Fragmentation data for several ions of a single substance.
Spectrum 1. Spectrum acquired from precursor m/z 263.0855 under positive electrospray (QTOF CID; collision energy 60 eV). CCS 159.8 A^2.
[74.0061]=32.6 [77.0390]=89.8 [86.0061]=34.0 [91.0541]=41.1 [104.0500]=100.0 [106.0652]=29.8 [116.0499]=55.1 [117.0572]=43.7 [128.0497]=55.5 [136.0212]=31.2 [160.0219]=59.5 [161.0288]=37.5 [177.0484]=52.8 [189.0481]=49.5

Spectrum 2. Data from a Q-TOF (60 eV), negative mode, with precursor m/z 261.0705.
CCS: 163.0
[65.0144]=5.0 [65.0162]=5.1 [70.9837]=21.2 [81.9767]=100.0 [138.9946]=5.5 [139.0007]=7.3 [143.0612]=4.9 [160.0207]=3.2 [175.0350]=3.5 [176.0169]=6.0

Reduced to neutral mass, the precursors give 262.0782 from 263.0855 as [M+H]+; 262.0778 from 261.0705 as [M-H]-.
- MolecularFormula: C13H14N2O2S
- Fragment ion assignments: from the [M-H]- precursor, 175.0350 C9H7N2S-; 81.9767 C3NS-
- Annotation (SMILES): CCOCC(=O)Nc1cc(-c2ccccc2)ns1
- Annotated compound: 2-ethoxy-N-(3-phenyl-1,2-thiazol-5-yl)acetamide
